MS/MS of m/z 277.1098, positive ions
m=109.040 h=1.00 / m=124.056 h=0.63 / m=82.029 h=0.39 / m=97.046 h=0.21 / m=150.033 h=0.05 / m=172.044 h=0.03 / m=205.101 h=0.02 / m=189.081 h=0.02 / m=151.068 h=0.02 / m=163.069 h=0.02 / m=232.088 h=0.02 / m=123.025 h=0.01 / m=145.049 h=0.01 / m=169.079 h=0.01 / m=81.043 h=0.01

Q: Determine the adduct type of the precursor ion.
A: [M+H]+
Q: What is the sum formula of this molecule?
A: C13H13FN4O2
Q: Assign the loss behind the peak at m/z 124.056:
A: C6H7N3O2
Q: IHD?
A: 9
Q: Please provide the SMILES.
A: Cn1cc(C(=O)NC(C(N)=O)c2ccc(F)cc2)cn1
Q: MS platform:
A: Bruker timsTOF Pro 2
Q: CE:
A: 40 eV
Q: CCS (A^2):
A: 238.1
